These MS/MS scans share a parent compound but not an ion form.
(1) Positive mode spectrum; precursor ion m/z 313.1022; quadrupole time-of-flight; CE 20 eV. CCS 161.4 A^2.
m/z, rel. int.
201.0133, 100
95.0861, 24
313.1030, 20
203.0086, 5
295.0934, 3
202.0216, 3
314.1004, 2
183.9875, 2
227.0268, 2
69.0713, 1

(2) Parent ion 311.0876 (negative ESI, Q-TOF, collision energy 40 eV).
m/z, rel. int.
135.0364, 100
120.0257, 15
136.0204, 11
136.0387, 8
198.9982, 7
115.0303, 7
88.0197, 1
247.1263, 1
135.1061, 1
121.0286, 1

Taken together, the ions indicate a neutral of 312.0949 from 313.1022 as [M+H]+, 312.0949 from 311.0876 as [M-H]-.
1. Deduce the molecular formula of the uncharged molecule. C14H17FN2O3S
2. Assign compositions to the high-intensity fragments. from the [M-H]- precursor, 198.9982 C7H4FN2O2S-; 120.0257 C7H3FN-
3. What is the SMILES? CC1(CO)CCCC1NS(=O)(=O)c1cccc(F)c1C#N
4. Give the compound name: 2-cyano-3-fluoro-N-[2-(hydroxymethyl)-2-methylcyclopentyl]benzene-1-sulfonamide
